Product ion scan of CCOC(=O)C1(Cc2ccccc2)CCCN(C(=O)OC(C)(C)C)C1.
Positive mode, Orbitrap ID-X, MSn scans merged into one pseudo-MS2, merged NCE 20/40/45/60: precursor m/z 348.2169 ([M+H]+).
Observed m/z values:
(65.038,0.218) [C5H5+] | (91.054,0.618) [C7H7+] | (131.049,0.132) [C9H7O+] | (158.060,0.207) | (167.073,0.108) | (186.091,1.000) [C12H12NO+] | (228.102,0.264) [C14H14NO2+] | (246.113,0.415) [C14H16NO3+] | (246.149,0.118) [C15H20NO2+] | (274.144,0.257) [C16H20NO3+] | (292.154,0.086) [C16H22NO4+]
